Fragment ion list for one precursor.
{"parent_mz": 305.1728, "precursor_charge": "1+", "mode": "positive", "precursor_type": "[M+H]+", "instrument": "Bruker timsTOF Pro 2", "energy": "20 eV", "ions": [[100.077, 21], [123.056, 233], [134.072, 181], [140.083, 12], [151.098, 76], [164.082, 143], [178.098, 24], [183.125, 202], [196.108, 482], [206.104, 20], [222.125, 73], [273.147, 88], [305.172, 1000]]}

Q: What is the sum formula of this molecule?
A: C14H20N6O2
Q: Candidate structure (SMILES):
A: CCc1cc(C(=O)N2CC(OC)CC2c2nc(C)n[nH]2)[nH]n1
Q: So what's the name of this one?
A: 5-[(2S,4R)-1-(3-ethyl-1H-pyrazole-5-carbonyl)-4-methoxypyrrolidin-2-yl]-3-methyl-1H-1,2,4-triazole
